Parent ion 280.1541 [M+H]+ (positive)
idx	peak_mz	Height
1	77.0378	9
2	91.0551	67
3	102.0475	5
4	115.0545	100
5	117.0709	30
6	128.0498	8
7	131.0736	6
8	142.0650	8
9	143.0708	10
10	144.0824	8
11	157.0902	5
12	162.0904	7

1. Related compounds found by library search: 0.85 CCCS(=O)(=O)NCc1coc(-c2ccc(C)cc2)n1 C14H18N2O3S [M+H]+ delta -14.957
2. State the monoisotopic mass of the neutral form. 279.1471
3. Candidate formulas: C15H21NO4 (-0.8 ppm), C16H22FNS (+4.0 ppm), C8H18FN7O3 (+4.7 ppm), C12H22FNO5 (-4.9 ppm), C11H17N7O2 (+8.8 ppm); 14 CHNOPSFCl formulas within 10 ppm
4. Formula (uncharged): C15H21NO4
5. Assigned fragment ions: 143.0708 C7H11O3+; 117.0709 C9H9+; 115.0545 C9H7+; 91.0551 C7H7+; 77.0378 C6H5+
6. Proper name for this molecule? 2,2-dimethoxy-1-(2-methyl-2-phenylmorpholin-4-yl)ethan-1-one
7. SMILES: COC(OC)C(=O)N1CCOC(C)(c2ccccc2)C1
8. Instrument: Bruker timsTOF Pro 2
9. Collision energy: 60 eV
10. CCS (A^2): 244.3
